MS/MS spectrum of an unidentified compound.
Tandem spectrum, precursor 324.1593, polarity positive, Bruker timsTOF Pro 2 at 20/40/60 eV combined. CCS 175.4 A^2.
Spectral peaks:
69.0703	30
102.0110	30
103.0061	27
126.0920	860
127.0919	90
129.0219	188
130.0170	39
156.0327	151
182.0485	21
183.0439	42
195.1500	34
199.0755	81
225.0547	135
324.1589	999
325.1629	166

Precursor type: [M+H]+. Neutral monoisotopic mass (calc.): 323.1513. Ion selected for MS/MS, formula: C15H23ClN5O+. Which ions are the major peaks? 225.0547 C9H10ClN4O+, 156.0327 C6H7ClN3+, 126.0920 C7H12NO+. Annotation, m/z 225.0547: C9H10ClN4O+. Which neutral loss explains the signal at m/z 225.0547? C6H13N. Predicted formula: C15H22ClN5O. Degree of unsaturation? 7. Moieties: aniline nitrogen; urea; piperazine; pyrimidine; aryl chloride. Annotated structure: CN(C(=O)N1CCN(c2ncncc2Cl)CC1)C1CCCC1.
